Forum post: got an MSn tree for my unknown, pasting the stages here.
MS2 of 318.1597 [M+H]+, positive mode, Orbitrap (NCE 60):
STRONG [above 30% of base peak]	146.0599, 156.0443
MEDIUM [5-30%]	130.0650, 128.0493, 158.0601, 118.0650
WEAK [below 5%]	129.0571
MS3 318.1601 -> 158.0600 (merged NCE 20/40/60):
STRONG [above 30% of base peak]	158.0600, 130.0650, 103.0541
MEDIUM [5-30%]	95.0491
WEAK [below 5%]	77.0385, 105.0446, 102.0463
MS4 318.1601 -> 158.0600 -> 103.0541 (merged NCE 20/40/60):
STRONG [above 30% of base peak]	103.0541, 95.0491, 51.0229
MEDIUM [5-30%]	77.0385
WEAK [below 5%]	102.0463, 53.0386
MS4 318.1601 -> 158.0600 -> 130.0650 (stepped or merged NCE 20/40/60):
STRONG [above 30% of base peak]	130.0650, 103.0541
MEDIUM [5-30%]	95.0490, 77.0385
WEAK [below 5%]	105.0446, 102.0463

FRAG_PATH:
C20H20N3O+ -(C10H12N2)-> C10H8NO+ -(C2HNO)-> C8H7+
C20H20N3O+ -(C10H12N2)-> C10H8NO+ -(CO)-> C9H8N+
- MolecularFormula: C20H19N3O
- SMILES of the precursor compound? O=C(c1cncc2ccccc12)N1CCN(c2ccccc2)CC1
